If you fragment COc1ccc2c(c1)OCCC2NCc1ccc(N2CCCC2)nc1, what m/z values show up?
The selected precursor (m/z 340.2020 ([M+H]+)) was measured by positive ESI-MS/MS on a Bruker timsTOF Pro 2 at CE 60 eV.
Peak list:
# INTERMEDIATE, 5-30%
149.107 / 106.066
# DOMINANT, >30%
176.119 / 163.124 / 162.116 / 161.108 / 147.092 / 134.097 / 133.077 / 121.077 / 107.061
Ion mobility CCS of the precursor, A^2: 176.1
